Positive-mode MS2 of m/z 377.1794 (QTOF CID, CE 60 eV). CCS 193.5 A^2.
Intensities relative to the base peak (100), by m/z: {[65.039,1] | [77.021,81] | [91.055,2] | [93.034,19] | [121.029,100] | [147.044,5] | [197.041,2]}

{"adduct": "[M+H]+", "formula": "C19H22F2N4O2", "smiles": "CCc1nc(C2CCN(C(=O)c3ccc(OC4CC4(F)F)cc3)CC2)n[nH]1"}
